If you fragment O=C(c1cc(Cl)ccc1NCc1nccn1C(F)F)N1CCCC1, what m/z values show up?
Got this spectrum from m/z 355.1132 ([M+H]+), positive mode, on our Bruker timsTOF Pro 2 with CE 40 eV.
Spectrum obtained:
Product m/z    Relative       annotation
============================================
166.006        100            C8H5ClNO+
168.022        55             C8H7ClNO+
284.041        53             C12H9ClF2N3O+
131.042        35             C5H5F2N2+
119.042        29             C4H5F2N2+
84.081         12
234.043        11             C11H9ClN3O+
81.045         10             C4H5N2+
237.080        7              C12H14ClN2O+
216.033        7
256.045        6              C11H9ClF2N3+
219.069        4
221.076        3
244.028        3              C12H7ClN3O+
183.997        2
140.027        2
